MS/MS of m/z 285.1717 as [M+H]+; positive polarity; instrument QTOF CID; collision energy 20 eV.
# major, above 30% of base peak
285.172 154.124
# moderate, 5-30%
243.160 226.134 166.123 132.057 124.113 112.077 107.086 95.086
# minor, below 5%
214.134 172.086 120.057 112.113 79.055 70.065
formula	C16H20N4O
name	2-{1'-acetyl-[2,2'-bipyrrolidin]-1-yl}pyridine-3-carbonitrile
smiles	CC(=O)N1CCCC1C1CCCN1c1ncccc1C#N
